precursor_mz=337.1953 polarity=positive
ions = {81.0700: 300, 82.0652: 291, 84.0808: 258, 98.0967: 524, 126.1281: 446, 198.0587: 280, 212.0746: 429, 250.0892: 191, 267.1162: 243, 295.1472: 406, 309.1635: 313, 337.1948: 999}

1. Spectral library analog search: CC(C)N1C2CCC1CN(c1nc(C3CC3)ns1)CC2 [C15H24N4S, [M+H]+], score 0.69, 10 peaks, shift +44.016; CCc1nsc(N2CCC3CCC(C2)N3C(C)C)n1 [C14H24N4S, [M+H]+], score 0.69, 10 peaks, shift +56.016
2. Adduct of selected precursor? [M+H]+
3. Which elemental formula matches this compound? C18H28N2O2S
4. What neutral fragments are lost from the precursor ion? C2H4 (ethylene) to 309.1635, C3H6 (propene) to 295.1472
5. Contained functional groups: sulfone; tertiary amine; aniline nitrogen; benzene ring; pyrrolidine
6. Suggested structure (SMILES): O=S(=O)(CC)c1ccc(N2CCC3CCC(C2)N3C(C)C)cc1
7. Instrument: Bruker timsTOF Pro 2
8. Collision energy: 40 eV
9. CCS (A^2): 183.9
